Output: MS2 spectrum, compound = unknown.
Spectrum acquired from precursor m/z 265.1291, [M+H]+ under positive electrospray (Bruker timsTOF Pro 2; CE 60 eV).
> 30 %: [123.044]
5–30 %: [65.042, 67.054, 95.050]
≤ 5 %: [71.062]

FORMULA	C12H16N4O3
SMILES	Cc1coc(C)c1C(=O)NCc1nc(N(C)C)no1
